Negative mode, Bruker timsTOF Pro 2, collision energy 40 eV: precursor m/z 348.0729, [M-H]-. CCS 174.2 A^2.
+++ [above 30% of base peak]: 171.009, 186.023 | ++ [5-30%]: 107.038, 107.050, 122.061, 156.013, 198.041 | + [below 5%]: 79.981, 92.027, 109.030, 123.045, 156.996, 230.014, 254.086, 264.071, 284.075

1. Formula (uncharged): C14H17F2NO5S
2. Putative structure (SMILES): COc1cc(S(=O)(=O)NCC2C(C)(C)C2(F)F)ccc1C(=O)O
3. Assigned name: 4-{[(2,2-difluoro-3,3-dimethylcyclopropyl)methyl]sulfamoyl}-2-methoxybenzoic acid
